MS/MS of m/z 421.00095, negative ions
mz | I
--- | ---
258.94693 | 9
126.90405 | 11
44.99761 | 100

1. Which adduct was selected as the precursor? [M+HCOO]-
2. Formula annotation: C11H13IN4O3
3. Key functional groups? alcohol, pyrimidine
4. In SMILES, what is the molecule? Nc1ncnc2c1c(I)cn2C1CC(O)C(CO)O1
5. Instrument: Orbitrap ID-X
6. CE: NCE 60
